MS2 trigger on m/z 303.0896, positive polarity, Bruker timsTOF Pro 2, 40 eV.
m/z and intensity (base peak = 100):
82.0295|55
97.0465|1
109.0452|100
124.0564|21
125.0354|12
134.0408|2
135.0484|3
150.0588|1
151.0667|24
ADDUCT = [M+H]+
FRAGMENTS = 151.0667 C8H8FN2+, 109.0452 C7H6F+
FORMULA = C14H11FN4O3
GROUPS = benzene ring; pyrimidine; aryl fluoride
SMILES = O=c1ccn(Cc2nc(Cc3cccc(F)c3)no2)c(=O)[nH]1
NAME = 1-({3-[(3-fluorophenyl)methyl]-1,2,4-oxadiazol-5-yl}methyl)-1,2,3,4-tetrahydropyrimidine-2,4-dione
